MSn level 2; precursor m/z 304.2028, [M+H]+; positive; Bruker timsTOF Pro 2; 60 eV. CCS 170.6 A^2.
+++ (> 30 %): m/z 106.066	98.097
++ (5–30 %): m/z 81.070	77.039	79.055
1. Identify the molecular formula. C17H25N3O2
2. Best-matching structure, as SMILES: CCNC(=O)c1ccc(CNC(=O)C2(N)CCCCC2)cc1
